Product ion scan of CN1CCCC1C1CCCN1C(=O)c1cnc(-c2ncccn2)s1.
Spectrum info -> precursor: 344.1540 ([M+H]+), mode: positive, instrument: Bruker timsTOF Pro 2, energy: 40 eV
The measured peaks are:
84.081 [11] = C5H10N+, 162.013 [21] = C7H4N3S+, 164.028 [21] = C7H6N3S+, 181.134 [16] = C10H17N2O+, 190.008 [100] = C8H4N3OS+, 207.035 [8] = C8H7N4OS+, 301.113 [37] = C15H17N4OS+, 344.156 [21] = C17H22N5OS+
Ion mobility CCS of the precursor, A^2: 183.9
